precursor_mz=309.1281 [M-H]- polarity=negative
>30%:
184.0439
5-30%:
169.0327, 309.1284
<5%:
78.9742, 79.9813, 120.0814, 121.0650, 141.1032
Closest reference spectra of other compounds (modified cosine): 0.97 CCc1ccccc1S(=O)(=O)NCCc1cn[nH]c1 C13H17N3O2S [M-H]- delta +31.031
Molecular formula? C15H22N2O3S
Connectivity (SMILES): CCc1ccccc1S(=O)(=O)NCC1CCN(C)C(=O)C1
Which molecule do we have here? 2-ethyl-N-[(1-methyl-2-oxopiperidin-4-yl)methyl]benzene-1-sulfonamide
Which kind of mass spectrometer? Bruker timsTOF Pro 2
CE: 40 eV
CCS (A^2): 174.6
